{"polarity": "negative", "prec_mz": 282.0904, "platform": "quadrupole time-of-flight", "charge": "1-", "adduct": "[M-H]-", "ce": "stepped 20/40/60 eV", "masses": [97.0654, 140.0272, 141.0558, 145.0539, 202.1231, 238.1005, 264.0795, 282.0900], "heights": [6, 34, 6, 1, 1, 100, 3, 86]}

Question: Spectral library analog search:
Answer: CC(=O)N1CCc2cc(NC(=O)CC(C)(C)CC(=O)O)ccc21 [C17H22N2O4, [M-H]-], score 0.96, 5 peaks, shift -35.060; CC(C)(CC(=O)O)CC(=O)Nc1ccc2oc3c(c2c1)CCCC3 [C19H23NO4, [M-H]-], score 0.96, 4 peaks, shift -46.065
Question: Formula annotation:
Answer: C14H18ClNO3
Question: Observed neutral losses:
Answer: CO2 (carbon dioxide) to 238.1005
Question: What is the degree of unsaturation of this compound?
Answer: 6
Question: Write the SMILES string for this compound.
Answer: Cc1ccc(NC(=O)CC(C)(C)CC(=O)O)cc1Cl
Question: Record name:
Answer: 4-[(3-chloro-4-methylphenyl)carbamoyl]-3,3-dimethylbutanoic acid
